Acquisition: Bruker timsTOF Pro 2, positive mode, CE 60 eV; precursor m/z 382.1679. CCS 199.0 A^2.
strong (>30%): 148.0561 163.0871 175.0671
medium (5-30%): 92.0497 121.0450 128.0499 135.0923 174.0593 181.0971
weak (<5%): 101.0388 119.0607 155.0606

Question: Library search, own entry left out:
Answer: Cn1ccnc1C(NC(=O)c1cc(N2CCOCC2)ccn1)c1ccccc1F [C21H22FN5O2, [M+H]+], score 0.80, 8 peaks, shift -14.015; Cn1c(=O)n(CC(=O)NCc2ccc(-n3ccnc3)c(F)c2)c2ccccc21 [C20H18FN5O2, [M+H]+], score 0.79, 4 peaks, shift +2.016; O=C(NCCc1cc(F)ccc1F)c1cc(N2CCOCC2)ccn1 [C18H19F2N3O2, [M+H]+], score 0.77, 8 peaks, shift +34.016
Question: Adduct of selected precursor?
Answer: [M+H]+
Question: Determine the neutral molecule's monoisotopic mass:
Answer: 381.1601
Question: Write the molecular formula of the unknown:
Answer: C20H20FN5O2
Question: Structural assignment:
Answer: O=C(NC(c1ccc(F)cc1)c1ncc[nH]1)c1cc(N2CCOCC2)ccn1
